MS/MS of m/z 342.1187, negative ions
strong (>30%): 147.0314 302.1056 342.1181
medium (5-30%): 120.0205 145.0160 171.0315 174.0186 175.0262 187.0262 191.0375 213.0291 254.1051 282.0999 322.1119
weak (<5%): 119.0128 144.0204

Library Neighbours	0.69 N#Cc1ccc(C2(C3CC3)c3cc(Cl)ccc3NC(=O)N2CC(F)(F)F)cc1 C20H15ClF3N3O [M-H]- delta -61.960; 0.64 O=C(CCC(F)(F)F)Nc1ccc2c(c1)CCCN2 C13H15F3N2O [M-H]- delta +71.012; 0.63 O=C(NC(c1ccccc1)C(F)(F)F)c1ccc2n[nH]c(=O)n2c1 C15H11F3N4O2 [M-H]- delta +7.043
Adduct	[M-H]-
Formula	C14H16F3N5O2
Groups	amide; pyrazole; pyrimidine; trifluoromethyl
Smiles	C(C(=O)N(CC(F)(F)F)C1CCCC1)n1[nH]cc2c(=O)ncnc1-2
Instrument	Bruker timsTOF Pro 2
Collision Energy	stepped 20/40/60 eV
Ccs	170.8
